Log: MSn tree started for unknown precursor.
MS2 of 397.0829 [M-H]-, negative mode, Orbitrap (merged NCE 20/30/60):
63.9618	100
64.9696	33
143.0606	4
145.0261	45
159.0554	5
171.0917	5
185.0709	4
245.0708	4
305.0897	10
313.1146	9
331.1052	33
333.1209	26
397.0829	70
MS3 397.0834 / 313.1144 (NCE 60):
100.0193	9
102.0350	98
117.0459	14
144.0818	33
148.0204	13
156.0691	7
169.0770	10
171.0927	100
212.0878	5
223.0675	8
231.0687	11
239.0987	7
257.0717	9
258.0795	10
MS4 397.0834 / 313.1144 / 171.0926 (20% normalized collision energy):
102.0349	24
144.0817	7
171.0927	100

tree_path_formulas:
C18H16F3N2O3S-, minus FHO2S gives C18H15F2N2O-, minus C7H4F2O gives C11H11N2-
Question: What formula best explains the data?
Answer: C18H17F3N2O3S
Question: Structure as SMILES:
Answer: O=C(Nc1ccc(N2CCCCS2(=O)=O)cc1)c1ccccc1C(F)(F)F
